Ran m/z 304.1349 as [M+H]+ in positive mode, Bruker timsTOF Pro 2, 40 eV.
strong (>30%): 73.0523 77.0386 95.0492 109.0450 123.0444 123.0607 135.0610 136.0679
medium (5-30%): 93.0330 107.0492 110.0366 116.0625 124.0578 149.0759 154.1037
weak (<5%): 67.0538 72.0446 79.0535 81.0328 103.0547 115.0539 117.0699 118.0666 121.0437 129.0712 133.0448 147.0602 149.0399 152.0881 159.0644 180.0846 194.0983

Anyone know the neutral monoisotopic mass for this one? 303.1271
Determine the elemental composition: C17H18FNO3
Proposed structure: O=C(COc1ccccc1O)NCCCc1cccc(F)c1
